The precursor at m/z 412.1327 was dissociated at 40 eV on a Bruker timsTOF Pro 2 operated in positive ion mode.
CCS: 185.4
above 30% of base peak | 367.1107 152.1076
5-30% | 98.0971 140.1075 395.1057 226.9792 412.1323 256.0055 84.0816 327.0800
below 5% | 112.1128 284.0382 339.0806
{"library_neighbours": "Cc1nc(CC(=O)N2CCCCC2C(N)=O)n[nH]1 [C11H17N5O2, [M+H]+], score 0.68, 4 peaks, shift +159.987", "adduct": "[M+H]+", "neutral_mass": "411.1240", "formula": "C16H21F4N3O3S", "neutral_losses": "H3N (ammonia) to 395.1057, CH3NO (formamide (or NH3 + CO)) to 367.1107", "smiles": "NC(=O)C1CCCN(CCCNS(=O)(=O)c2ccc(F)c(C(F)(F)F)c2)C1"}
